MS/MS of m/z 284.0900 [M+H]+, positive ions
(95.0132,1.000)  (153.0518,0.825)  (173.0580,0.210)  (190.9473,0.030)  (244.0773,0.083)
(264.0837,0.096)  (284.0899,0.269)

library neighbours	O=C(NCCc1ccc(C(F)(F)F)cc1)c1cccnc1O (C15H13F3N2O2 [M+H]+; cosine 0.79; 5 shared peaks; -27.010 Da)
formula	C14H12F3NO2
neutral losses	FH (hydrogen fluoride) to 264.0837
groups	amide; benzene ring; furan; trifluoromethyl
smiles	O=C(NCCc1ccc(C(F)(F)F)cc1)c1ccoc1
instrument	Bruker timsTOF Pro 2
collision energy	20 eV
ccs	160.1
